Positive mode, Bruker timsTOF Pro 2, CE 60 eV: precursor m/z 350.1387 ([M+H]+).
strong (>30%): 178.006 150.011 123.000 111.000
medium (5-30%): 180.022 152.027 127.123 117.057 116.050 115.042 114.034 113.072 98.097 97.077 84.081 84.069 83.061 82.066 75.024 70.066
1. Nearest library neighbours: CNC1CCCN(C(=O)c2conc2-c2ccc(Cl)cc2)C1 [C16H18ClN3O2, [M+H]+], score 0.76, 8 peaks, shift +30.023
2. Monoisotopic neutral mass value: 349.1306
3. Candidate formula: C16H20ClN5O2
4. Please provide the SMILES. CC(O)CN1CCN(C(=O)c2cnnn2-c2ccccc2Cl)CC1
